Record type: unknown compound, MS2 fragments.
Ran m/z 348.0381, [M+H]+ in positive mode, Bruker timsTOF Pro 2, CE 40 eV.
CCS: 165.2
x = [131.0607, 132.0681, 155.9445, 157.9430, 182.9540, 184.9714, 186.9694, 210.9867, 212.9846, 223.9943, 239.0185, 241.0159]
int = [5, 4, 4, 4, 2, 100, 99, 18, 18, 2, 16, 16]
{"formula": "C12H18BrN3O2S", "smiles": "CN(C1CCN(c2ccc(Br)cn2)CC1)S(C)(=O)=O"}
